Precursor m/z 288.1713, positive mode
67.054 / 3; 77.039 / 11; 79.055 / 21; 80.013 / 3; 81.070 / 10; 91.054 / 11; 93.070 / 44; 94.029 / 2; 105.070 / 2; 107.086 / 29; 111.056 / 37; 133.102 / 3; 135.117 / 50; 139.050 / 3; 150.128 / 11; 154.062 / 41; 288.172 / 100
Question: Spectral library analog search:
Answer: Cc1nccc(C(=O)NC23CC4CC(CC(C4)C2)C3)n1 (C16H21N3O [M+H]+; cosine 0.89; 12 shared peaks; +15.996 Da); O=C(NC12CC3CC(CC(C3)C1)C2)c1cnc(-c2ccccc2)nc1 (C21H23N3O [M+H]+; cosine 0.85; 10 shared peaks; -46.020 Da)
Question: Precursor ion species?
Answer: [M+H]+
Question: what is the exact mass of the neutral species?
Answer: 287.1634
Question: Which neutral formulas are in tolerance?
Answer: C13H22FN3O3 (-1.7 ppm), C7H23FN7O2P (+1.9 ppm), C16H21N3O2 (+2.3 ppm), C13H25ClF3N (+4.4 ppm); 14 CHNOPSFCl formulas within 10 ppm
Question: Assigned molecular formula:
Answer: C16H21N3O2
Question: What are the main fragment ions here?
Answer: 154.062 C6H8N3O2+; 135.117 C10H15+; 93.070 C7H9+
Question: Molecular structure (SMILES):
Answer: N(C(=O)c1ccc(=O)n(C)n1)C1CC2CC1C1CCCC21
Question: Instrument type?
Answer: Bruker timsTOF Pro 2
Question: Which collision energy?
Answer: 40 eV
Question: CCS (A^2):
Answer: 180.1
